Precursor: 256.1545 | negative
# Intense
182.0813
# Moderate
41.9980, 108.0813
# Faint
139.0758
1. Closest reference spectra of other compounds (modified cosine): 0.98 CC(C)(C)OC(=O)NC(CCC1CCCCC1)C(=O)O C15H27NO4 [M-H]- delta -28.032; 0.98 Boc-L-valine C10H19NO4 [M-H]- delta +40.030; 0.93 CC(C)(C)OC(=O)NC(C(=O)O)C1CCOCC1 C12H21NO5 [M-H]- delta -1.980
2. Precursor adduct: [M-H]-
3. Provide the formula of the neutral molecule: C13H23NO4
4. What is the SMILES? CC(C)(C)OC(=O)NC(CC1CCCC1)C(=O)O
5. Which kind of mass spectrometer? Orbitrap ID-X
6. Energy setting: stepped or merged NCE 15/20/60
